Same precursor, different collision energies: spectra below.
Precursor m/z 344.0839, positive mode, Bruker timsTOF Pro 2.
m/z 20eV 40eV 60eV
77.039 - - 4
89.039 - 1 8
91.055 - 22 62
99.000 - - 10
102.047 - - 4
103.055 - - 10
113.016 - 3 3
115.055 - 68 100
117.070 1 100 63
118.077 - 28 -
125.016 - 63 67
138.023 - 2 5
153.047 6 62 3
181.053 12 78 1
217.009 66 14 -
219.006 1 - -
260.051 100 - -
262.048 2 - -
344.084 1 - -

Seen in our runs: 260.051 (C11H15ClNO2S+) tops the low-energy scan, 115.055 (C9H7+) tops the high-energy scan.
adduct: [M+H]+
formula: C14H18ClN3O3S
smiles: Cc1nc(CN(C)S(=O)(=O)c2cc(C(C)C)ccc2Cl)no1
